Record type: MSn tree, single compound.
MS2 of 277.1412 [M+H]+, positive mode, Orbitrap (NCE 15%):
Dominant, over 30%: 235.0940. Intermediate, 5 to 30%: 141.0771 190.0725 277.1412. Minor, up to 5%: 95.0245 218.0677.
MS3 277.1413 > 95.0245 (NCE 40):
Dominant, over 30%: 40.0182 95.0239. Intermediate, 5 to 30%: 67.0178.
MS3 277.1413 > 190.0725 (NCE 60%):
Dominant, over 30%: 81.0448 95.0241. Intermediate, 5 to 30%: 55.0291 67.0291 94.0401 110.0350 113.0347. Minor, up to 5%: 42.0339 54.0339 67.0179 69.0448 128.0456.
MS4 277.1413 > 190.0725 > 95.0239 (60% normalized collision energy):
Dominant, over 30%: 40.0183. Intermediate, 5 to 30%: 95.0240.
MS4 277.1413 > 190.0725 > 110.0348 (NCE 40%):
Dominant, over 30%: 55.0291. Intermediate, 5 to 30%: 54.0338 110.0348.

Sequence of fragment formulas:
C12H17N6O2+ -(C8H14N4O)-> C4H3N2O+
C12H17N6O2+ -(C4H9NO)-> C8H8N5O+ -(C4H5N3)-> C4H3N2O+
C12H17N6O2+ -(C4H9NO)-> C8H8N5O+ -(C4H4N2)-> C4H4N3O+
{"formula": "C12H16N6O2", "smiles": "CC(C)n1nccc1C(=O)Nc1cnn(CC(N)=O)c1"}
